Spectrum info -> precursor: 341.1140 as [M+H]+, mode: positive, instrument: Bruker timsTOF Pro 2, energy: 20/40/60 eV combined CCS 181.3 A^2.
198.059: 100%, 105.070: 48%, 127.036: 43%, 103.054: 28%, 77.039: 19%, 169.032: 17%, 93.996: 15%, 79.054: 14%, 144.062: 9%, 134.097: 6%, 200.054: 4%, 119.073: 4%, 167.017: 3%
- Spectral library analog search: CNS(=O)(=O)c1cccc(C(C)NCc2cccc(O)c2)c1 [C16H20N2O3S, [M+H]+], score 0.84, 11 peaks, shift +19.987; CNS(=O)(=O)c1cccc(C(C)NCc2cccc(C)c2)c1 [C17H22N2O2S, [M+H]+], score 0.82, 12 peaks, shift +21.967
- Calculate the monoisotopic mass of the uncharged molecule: 340.1057
- Proposed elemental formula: C16H18F2N2O2S
- Compound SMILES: CNS(=O)(=O)c1cccc(C(C)NCc2ccc(F)c(F)c2)c1
